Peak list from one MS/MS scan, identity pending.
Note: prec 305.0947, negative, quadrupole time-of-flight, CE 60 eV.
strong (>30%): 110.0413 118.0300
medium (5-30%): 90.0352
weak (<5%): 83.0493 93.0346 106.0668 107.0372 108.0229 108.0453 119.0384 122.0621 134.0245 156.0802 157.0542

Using [M-H]-, the arithmetic 305.0947 + 1.0073 gives 306.1020 Da for M.
Of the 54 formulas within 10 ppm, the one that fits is C15H15FN2O4 (+1.3 ppm, RDBE 9).
Fragment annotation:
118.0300 C7H4NO-, loss of C8H10FNO3
110.0413 C6H5FN-, loss of C9H9NO4
90.0352 C6H4N-, loss of C9H10FNO4
Structural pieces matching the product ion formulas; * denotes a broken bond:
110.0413 *Nc1cc(*)ccc1F
Thus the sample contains 3-[2-(3,5-dimethyl-1,2-oxazol-4-yl)propanamido]-4-fluorobenzoic acid (C15H15FN2O4), drawn as Cc1noc(C)c1C(C)C(=O)Nc1cc(C(=O)O)ccc1F.
